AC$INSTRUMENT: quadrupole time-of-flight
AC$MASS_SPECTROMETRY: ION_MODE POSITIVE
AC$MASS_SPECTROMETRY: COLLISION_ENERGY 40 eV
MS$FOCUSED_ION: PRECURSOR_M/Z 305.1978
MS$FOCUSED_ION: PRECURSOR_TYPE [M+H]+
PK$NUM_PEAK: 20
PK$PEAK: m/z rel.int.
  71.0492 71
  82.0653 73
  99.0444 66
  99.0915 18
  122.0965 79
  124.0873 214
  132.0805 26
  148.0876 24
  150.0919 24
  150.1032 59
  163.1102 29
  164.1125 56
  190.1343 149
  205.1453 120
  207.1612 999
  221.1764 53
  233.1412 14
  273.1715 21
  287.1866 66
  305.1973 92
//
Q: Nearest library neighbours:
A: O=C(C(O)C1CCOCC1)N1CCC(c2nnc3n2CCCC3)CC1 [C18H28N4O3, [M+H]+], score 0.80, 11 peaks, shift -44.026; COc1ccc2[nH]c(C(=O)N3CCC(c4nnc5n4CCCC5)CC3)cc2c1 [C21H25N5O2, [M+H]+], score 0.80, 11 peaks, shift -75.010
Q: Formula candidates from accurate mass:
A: C16H24N4O2 (+2.0 ppm), C15H29ClN2O2 (-4.1 ppm), C15H28O6 (+6.4 ppm); 12 CHNOPSFCl formulas within 10 ppm
Q: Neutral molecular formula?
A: C16H24N4O2
Q: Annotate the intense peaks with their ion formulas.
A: 207.1612 C11H19N4+; 205.1453 C11H17N4+; 190.1343 C11H16N3+; 124.0873 C6H10N3+; 122.0965 C8H12N+
Q: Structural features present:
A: amide; methoxy; piperidine
Q: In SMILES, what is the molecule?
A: C1CN(C(=O)C2CC2OC)CCC1c1nnc2n1CCCC2
